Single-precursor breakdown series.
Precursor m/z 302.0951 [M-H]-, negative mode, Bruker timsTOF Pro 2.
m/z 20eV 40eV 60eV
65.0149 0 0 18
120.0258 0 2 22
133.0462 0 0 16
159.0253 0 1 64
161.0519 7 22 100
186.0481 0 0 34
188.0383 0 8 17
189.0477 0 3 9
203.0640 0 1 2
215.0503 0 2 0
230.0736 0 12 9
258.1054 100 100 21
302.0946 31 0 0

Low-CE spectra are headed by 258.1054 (C14H13FN3O-); high-CE spectra are headed by 161.0519 (C9H6FN2-).
Q: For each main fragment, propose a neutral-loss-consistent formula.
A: 258.1054 C14H13FN3O-; 230.0736 C12H9FN3O-; 186.0481 C10H5FN3-; 161.0519 C9H6FN2-; 65.0149 C3HN2-
Q: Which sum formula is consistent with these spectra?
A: C15H14FN3O3
Q: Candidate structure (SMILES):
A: O=C(O)C1CCCN1C(=O)c1cc(-c2ccc(F)cc2)[nH]n1
